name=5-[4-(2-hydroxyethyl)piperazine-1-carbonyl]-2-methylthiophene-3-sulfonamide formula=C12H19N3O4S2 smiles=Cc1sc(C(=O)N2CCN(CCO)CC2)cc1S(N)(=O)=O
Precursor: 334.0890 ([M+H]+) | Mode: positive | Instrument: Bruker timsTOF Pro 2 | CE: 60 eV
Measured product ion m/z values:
Product m/z | 68.9801 | 94.9955 | 110.9907 | 122.9906 | 129.9549 | 130.9623 | 138.9856 | 157.9499 | 158.9577 | 186.9527 | 203.9788
rel_int | 0.06 | 1.00 | 0.04 | 0.06 | 0.04 | 0.05 | 0.07 | 0.11 | 0.10 | 0.24 | 0.10
ion | - | C5H3S+ | - | C6H3OS+ | - | C4H3OS2+ | - | - | C5H3O2S2+ | C6H3O3S2+ | C6H6NO3S2+
